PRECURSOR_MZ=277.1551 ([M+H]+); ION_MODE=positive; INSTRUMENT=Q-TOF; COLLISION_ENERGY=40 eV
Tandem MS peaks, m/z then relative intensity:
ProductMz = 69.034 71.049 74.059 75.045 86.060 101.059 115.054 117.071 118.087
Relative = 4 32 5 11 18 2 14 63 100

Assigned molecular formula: C15H20N2O3
Proposed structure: COC1COCC1NC(=O)NC1Cc2ccccc2C1
